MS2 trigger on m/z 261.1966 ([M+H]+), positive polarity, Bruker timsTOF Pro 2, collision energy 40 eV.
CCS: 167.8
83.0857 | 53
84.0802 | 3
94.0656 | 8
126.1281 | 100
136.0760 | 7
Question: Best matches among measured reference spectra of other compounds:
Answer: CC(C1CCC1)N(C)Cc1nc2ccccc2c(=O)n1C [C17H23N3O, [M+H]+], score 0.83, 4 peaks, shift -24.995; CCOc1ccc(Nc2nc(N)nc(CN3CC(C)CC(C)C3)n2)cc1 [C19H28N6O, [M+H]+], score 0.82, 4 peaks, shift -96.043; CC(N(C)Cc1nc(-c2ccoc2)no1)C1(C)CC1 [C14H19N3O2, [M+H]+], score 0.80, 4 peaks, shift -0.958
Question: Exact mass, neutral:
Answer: 260.1889
Question: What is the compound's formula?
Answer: C16H24N2O
Question: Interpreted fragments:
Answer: 136.0760 C8H10NO+; 126.1281 C8H16N+; 94.0656 C6H8N+; 84.0802 C5H10N+; 83.0857 C6H11+
Question: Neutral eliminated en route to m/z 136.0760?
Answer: C8H15N
Question: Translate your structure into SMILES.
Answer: CN(CCC(=O)Nc1ccccc1)C1CCCCC1
Question: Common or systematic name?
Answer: 3-[cyclohexyl(methyl)amino]-N-phenylpropanamide
